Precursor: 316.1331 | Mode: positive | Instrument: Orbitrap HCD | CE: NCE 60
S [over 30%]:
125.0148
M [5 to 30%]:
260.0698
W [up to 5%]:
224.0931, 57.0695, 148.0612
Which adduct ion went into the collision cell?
[M+H]+
Determine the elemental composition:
C16H18ClN5
Can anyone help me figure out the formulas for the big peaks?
260.0698 C12H11ClN5+, 224.0931 C12H10N5+, 125.0148 C7H6Cl+
Does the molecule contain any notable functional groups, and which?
benzene ring; pyrazole; pyrimidine; aryl chloride
Write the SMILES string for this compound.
CCC(C)Nc1ncnc2c1cnn2Cc1ccc(Cl)cc1
